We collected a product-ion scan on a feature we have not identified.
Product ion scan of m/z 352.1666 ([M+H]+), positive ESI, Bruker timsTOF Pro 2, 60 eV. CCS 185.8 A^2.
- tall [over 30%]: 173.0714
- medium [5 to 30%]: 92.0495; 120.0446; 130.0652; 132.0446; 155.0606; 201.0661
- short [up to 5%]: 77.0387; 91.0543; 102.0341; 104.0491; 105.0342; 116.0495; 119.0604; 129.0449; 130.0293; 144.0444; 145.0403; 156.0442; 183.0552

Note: [M+H]+ assumed; M = 352.1666 - 1.0073 = 351.1593 Da.
Tolerance 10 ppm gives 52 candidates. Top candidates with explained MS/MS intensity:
C13H21N9OS +1.0 ppm, 100%
C20H21N3O3 +2.9 ppm, 100%
C14H22N7O2P +5.9 ppm, 100%
C13H18FN9O2 +7.3 ppm, 100%
Result: C20H21N3O3 (+2.9 ppm, RDBE 12). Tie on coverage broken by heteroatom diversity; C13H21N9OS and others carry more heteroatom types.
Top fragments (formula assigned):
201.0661 C11H9N2O2+, loss of C9H13NO
173.0714 C10H9N2O+, loss of C10H13NO2
155.0606 C10H7N2+, loss of C10H15NO3
144.0444 C9H6NO+, loss of C11H16N2O2
132.0446 C8H6NO+, loss of C12H16N2O2
130.0652 C9H8N+, loss of C11H14N2O3
77.0387 C6H5+, loss of C14H17N3O3; phenyl
For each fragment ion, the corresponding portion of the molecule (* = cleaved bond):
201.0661 *C(=O)CCc1nc2ccccc2c(=O)[nH]1
173.0714 *CCc1nc2ccccc2c(=O)[nH]1
132.0446 *NCCOc1ccc(*)cc1
77.0387 *c1ccc(*)cc1
The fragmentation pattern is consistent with Cc1ccc(OCCNC(=O)CCc2nc3ccccc3c(=O)[nH]2)cc1, formula C20H21N3O3.
